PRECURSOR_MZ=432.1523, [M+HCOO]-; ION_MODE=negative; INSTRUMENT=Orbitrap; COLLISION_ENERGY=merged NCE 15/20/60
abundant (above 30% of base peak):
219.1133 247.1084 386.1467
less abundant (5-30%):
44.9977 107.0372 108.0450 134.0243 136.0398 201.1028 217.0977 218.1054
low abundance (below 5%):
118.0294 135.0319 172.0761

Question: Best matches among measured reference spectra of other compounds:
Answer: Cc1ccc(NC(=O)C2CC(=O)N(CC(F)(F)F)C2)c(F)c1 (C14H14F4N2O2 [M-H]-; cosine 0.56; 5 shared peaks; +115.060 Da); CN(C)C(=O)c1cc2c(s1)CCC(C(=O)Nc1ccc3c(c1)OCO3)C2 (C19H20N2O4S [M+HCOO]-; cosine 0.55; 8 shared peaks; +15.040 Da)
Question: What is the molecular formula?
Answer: C18H21N5O5
Question: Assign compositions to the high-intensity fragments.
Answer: 386.1467 C18H20N5O5-; 247.1084 C13H15N2O3-; 219.1133 C12H15N2O2-; 134.0243 C7H4NO2-; 108.0450 C6H6NO-
Question: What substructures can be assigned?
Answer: amide; urea; benzene ring; piperidine
Question: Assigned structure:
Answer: C(=O)(NCc1nc(C)no1)N1CCC(C(=O)Nc2ccc3c(c2)OCO3)CC1
